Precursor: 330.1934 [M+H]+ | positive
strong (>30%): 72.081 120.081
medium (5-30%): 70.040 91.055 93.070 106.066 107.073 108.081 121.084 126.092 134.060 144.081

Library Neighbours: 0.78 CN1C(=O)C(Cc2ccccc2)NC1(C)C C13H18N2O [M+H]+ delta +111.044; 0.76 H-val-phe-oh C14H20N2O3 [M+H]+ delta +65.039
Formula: C17H23N5O2
Fragments: 126.092 C7H12NO+, 120.081 C8H10N+, 91.055 C7H7+, 72.081 C4H10N+, 70.040 C2H4N3+
Rdbe: 9
Smiles: N(C(=O)CN(CCC)C(=O)CCn1cncn1)c1ccccc1C
Instrument: Bruker timsTOF Pro 2
Collision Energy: 60 eV
Ccs: 172.8
